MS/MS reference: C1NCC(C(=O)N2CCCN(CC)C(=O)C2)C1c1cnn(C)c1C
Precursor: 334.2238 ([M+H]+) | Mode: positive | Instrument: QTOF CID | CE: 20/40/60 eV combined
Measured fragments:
334.2242 -> 86 <C17H28N5O2+>; 332.2082 -> 100; 305.1975 -> 12 <C16H25N4O2+>; 261.1718 -> 8 <C14H21N4O+>; 192.1135 -> 34 <C10H14N3O+>; 181.1342 -> 40 <C10H17N2O+>; 163.0874 -> 26 <C9H11N2O+>; 150.1033 -> 21 <C8H12N3+>; 138.1028 -> 16 <C7H12N3+>; 135.0927 -> 9 <C8H11N2+>; 135.0557 -> 24 <C7H7N2O+>; 134.0719 -> 5 <C7H8N3+>; 127.0872 -> 57 <C6H11N2O+>; 123.0921 -> 12 <C7H11N2+>; 121.0758 -> 7 <C7H9N2+>; 110.0968 -> 23 <C7H12N+>; 109.0762 -> 56 <C6H9N2+>; 99.0918 -> 17 <C5H11N2+>; 96.0446 -> 5 <C5H6NO+>; 82.0651 -> 5 <C5H8N+>
